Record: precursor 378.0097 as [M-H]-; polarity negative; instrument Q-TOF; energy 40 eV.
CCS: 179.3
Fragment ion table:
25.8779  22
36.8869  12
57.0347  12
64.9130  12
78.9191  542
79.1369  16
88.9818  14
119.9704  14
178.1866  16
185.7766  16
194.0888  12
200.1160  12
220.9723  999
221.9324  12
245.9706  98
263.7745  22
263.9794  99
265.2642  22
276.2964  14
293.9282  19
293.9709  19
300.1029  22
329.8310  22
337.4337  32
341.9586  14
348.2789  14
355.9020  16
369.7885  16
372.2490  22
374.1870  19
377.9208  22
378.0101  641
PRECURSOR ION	C15H13BrN3O4-
FORMULA	C15H14BrN3O4
RDBE	10
SMILES	O=C(O)C1CN(C(=O)c2cn(-c3ccc(Br)cc3)cn2)CCO1
